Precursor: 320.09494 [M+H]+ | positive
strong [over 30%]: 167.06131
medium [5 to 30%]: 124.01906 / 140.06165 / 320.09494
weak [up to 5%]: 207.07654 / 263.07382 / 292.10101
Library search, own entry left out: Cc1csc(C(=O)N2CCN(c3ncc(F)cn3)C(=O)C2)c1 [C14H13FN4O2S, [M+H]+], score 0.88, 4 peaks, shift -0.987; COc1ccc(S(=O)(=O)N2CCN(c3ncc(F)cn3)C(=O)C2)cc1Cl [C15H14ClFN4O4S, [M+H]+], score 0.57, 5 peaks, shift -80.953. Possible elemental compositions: C14H11F2N5O2 (-1.3 ppm), C16H15ClFN3O (-3.5 ppm), C9H14F5N5S (-4.2 ppm), C9H14FN7O3S (+4.3 ppm); 32 CHNOPSFCl formulas within 5 ppm. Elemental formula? C14H11F2N5O2. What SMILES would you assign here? O=C(c1cncc(F)c1)N1CCN(c2ncc(F)cn2)C(=O)C1. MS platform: Orbitrap ID-X. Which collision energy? NCE 30.
